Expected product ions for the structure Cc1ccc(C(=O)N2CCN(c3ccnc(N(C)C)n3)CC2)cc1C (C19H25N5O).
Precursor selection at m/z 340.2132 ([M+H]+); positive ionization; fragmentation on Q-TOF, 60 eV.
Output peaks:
peak|Mass|int|label
1|77.040|0.223|C6H5+
2|79.056|0.243|
3|103.055|0.217|C8H7+
4|105.071|1.000|C8H9+
5|133.066|0.480|C9H9O+
CCS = 182.1
